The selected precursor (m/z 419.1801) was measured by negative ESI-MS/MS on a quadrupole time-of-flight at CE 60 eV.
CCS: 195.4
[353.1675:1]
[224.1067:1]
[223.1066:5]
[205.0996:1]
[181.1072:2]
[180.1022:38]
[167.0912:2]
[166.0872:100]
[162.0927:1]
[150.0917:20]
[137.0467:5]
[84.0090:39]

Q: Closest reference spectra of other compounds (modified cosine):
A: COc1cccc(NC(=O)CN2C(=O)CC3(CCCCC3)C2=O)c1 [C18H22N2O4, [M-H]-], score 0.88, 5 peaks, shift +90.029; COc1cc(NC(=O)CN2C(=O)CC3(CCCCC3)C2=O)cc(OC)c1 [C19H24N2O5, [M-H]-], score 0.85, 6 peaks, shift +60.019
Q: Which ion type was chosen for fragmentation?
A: [M+HCOO]-
Q: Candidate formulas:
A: C18H25F3N2O3 (+0.5 ppm), C14H32FN2O4PS (+3.9 ppm), C12H30N4O7S (-4.3 ppm), C21H22N6O (-9.7 ppm), C16H33F2O3PS (-9.9 ppm); 74 CHNOPSFCl formulas within 10 ppm
Q: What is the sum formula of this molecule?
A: C18H25F3N2O3
Q: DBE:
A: 6
Q: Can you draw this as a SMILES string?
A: C1CCC(NC(=O)CN2C(=O)CC3(CCCCC3)C2=O)CC1C(F)(F)F
